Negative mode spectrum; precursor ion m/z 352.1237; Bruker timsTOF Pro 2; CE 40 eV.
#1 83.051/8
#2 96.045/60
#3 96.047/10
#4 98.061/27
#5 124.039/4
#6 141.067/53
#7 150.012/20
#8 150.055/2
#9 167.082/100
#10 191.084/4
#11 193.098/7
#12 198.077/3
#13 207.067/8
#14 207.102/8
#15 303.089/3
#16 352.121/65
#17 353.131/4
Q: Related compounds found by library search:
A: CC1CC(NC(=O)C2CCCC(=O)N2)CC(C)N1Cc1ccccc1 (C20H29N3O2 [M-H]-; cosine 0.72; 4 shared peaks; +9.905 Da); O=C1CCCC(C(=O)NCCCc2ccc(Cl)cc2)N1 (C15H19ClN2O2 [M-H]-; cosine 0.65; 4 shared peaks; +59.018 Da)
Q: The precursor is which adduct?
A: [M-H]-
Q: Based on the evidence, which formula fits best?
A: C17H21ClFN3O2
Q: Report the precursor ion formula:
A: C17H20ClFN3O2-
Q: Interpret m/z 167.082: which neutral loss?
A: C9H9ClFN
Q: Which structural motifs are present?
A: amide, lactam, tertiary amine, benzene ring, pyrrolidine, aryl fluoride, aryl chloride
Q: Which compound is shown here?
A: (2R)-N-[(3R)-1-[(4-chloro-2-fluorophenyl)methyl]pyrrolidin-3-yl]-6-oxopiperidine-2-carboxamide
Q: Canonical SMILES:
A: O=C1CCCC(C(=O)NC2CCN(Cc3ccc(Cl)cc3F)C2)N1
